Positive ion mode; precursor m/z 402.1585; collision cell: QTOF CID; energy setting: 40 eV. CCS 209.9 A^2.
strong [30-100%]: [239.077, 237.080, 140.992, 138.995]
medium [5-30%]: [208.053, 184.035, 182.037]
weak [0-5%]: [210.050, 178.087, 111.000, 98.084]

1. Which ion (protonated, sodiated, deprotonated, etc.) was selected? [M+H]+
2. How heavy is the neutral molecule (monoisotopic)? 401.1506
3. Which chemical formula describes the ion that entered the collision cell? C21H25ClN3O3+
4. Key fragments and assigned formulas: 237.080 C12H14ClN2O+, 208.053 C11H11ClNO+, 182.037 C9H9ClNO+, 138.995 C7H4ClO+, 98.084 C5H10N2+
5. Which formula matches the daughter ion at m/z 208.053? C11H11ClNO+
6. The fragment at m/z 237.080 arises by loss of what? C9H11NO2
7. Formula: C21H24ClN3O3
8. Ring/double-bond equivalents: 11
9. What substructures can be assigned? amide; methoxy; tertiary amine; benzene ring; piperazine; aryl chloride
10. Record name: 3-[4-(4-chlorobenzoyl)piperazin-1-yl]-N-(2-methoxyphenyl)propanamide
11. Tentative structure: COc1ccccc1NC(=O)CCN1CCN(C(=O)c2ccc(Cl)cc2)CC1
